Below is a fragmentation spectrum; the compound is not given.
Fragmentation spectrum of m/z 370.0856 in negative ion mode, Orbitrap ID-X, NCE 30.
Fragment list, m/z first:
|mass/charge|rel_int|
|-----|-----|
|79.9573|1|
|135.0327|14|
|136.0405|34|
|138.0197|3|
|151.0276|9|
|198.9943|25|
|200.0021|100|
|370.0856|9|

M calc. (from [M-H]-): 370.0856 + 1.0073 = 371.0929 Da
formula_candidates=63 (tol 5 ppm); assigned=C18H17N3O4S; error=-3.0 ppm; rdbe=12
Proposed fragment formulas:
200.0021 C7H6NO4S-, loss of C11H10N2
198.9943 C7H5NO4S-, loss of C11H11N2
136.0405 C7H6NO2-, loss of C11H10N2O2S
135.0327 C7H5NO2-, loss of C11H11N2O2S
Everything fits CD73-IN-1, C18H17N3O4S, SMILES NC(=O)c1cc(S(=O)(=O)Nc2ccc3cc(C4CC4)[nH]c3c2)ccc1O.
